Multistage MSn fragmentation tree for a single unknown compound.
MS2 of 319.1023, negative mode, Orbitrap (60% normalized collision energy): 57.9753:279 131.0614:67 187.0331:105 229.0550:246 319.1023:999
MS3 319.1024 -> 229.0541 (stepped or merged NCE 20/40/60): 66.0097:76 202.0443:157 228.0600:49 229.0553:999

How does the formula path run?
C18H15N4S- -(C7H6)-> C11H9N4S-
1. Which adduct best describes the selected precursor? [M-H]-
2. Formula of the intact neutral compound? C18H16N4S
3. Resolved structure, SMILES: Cc1cccc(Nc2ncnc3c2sc2c(C)cc(C)nc23)c1
